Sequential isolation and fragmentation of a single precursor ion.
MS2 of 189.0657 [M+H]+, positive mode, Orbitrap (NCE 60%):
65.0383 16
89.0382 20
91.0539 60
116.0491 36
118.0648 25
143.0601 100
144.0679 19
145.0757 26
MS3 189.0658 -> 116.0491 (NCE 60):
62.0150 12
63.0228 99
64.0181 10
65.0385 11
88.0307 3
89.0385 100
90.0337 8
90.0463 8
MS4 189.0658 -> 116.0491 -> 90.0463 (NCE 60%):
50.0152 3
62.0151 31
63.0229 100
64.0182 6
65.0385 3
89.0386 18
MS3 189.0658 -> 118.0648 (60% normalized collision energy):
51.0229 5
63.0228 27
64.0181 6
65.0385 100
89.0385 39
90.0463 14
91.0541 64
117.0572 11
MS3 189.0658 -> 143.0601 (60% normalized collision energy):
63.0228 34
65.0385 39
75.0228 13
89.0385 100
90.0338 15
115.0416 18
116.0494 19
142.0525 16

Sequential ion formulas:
C10H9N2O2+ -(CH2O2)-> C9H7N2+
- Candidate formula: C10H8N2O2
- What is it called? 7-Methylquinoxaline-6-carboxylic acid
- Structure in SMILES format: Cc1cc2nccnc2cc1C(=O)O
